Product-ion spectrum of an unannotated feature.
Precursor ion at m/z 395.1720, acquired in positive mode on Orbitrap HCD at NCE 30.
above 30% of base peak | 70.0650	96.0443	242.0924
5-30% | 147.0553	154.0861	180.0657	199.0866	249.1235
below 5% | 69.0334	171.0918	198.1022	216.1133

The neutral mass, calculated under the [M+H]+ assumption, is 395.1720 - 1.0073 = 394.1647 Da.
Exam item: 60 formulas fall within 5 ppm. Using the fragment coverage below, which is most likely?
C18H23FN4O5 -1.3 ppm, 100%
C21H22N4O4 +1.6 ppm, 100%
C11H20F2N10O4 +2.6 ppm, 99%
C11H23FN10O3S -3.1 ppm, 99%
Result: C21H22N4O4 (+1.6 ppm, RDBE 13). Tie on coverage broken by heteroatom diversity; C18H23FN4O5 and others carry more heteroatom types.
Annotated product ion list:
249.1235 C13H17N2O3+, loss of C8H6N2O
242.0924 C13H12N3O2+, loss of C8H11NO2
199.0866 C12H11N2O+, loss of C9H12N2O3
180.0657 C9H10NO3+, loss of C12H13N3O
154.0861 C8H12NO2+, loss of C13H11N3O2
96.0443 C5H6NO+, loss of C16H17N3O3
70.0650 C4H8N+, loss of C17H15N3O4; pyrrolinium (proline/pyrrolidine immonium)
Parts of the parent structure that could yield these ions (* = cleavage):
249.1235 *C1CCN(C(=O)Nc2cccc(OC)c2OC)C1
242.0924 *C(=O)N1CCC(Oc2cnc3ccccc3n2)C1
199.0866 *CCC(C*)Oc1cnc2ccccc2n1
180.0657 *C(=O)Nc1cccc(OC)c1OC
Everything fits N-(2,3-dimethoxyphenyl)-3-(quinoxalin-2-yloxy)pyrrolidine-1-carboxamide, C21H22N4O4, SMILES COc1cccc(NC(=O)N2CCC(Oc3cnc4ccccc4n3)C2)c1OC.
